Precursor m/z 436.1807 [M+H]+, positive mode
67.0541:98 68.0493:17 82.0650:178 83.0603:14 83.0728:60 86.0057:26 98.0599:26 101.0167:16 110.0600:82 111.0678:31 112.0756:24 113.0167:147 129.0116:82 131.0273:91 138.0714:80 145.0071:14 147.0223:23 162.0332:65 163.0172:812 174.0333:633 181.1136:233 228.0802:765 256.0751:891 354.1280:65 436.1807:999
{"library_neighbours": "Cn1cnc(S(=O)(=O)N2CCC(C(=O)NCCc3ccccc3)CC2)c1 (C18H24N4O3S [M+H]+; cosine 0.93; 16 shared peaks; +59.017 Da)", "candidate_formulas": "C20H26FN5O3S (-1.4 ppm), C16H35Cl2N3O4S (+2.0 ppm), C16H29ClF3N3O5 (-3.1 ppm); 80 CHNOPSFCl formulas within 5 ppm", "formula": "C20H26FN5O3S", "fragments": "256.0751 C10H14N3O3S+; 228.0802 C9H14N3O2S+; 181.1136 C10H14FN2+; 174.0333 C5H8N3O2S+; 129.0116 C4H5N2OS+; 110.0600 C6H8NO+; 82.0650 C5H8N+; 67.0541 C5H7+", "groups": "amide, aniline nitrogen, sulfonamide, benzene ring, piperidine, piperazine, imidazole", "smiles": "c1(F)ccc(N2CCN(C(=O)C3CCN(S(=O)(=O)c4cn(C)cn4)CC3)CC2)cc1", "name": "1-(4-FLUOROPHENYL)-4-{1-[(1-METHYL-1H-IMIDAZOL-4-YL)SULFONYL]PIPERIDINE-4-CARBONYL}PIPERAZINE", "instrument": "Orbitrap ID-X", "collision_energy": "stepped or merged NCE 20/30/60"}
